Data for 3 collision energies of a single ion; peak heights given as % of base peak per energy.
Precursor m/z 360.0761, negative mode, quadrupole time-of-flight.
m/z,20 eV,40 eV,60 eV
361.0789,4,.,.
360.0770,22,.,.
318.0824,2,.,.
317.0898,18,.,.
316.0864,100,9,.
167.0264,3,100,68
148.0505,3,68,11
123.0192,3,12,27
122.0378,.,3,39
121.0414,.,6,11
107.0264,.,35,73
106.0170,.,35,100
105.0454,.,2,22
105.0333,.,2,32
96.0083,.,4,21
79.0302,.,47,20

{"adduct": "[M-H]-", "fragments": "316.0864 C16H15ClN3O2-, 167.0264 C9H8ClO-, 148.0505 C7H6N3O-, 123.0192 C5H3N2O2-, 105.0333 C7H5O-, 79.0302 C4H3N2-", "formula": "C17H16ClN3O4", "smiles": "C(=O)(O)c1cnc(C(=O)N2CCOC(c3cccc(Cl)c3)C2C)cn1", "name": "rac-5-[(2R,3R)-2-(3-chlorophenyl)-3-methylmorpholine-4-carbonyl]pyrazine-2-carboxylic acid"}
